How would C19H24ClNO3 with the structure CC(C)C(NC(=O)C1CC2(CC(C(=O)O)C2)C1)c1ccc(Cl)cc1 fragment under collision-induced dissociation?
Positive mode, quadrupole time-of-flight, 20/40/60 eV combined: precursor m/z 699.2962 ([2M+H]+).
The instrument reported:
strong (>30%): 350.1526 [C19H25ClNO3+] 167.0630 [C10H12Cl+]
medium (5-30%): 125.0152 [C7H6Cl+] 133.1017 [C10H13+]
CCS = 251.3
